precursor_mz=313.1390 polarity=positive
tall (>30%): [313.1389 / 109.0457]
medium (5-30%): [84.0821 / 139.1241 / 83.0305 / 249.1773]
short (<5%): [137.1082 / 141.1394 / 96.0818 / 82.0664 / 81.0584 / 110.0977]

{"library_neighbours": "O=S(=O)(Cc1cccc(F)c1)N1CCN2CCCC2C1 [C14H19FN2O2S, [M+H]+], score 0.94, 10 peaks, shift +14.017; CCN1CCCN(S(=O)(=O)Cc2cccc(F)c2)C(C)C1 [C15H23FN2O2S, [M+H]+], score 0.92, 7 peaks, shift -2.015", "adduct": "[M+H]+", "candidate_formulas": "C13H26FO3PS (-2.3 ppm), C14H26ClFO2S (-2.8 ppm), C15H21FN2O2S (+3.0 ppm); 40 CHNOPSFCl formulas within 10 ppm", "formula": "C15H21FN2O2S", "smiles": "CC1CN2CCCC2CN1S(=O)(=O)Cc1cccc(F)c1", "instrument": "Bruker timsTOF Pro 2", "collision_energy": "20/40/60 eV combined", "ccs": "169.3"}
